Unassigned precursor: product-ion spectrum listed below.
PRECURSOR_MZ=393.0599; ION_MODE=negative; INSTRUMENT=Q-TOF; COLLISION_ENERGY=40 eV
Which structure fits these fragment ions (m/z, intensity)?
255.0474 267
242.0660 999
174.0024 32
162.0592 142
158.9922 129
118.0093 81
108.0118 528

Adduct [M-H]- -> M = 393.0599 + 1.0073 = 394.0672 Da
215 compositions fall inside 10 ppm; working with C14H19FN2O6S2 (+0.8 ppm; RDBE 6).
Proposed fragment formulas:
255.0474 C7H15N2O4S2-, loss of C7H3FO2
242.0660 C11H13FNO2S-, loss of C3H5NO4S
162.0592 C6H12NO2S-, loss of C8H6FNO4S
158.9922 C6H4FO2S-, loss of C8H14N2O4S
108.0118 C2H6NO2S-, loss of C12H12FNO4S
Substructures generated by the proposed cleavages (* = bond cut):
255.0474 *S(=O)(=O)N1CCCC(S(=O)(=O)N(C)C)C1
242.0660 *c1cc(F)cc(S(=O)(=O)N2CCCC(*)C2)c1
158.9922 *c1cc(F)cc(S(*)(=O)=O)c1
108.0118 *S(=O)(=O)N(C)C
Identified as C1CC(S(=O)(=O)N(C)C)CN(S(=O)(=O)c2cc(F)cc(C(=O)O)c2)C1 (molecular formula C14H19FN2O6S2).
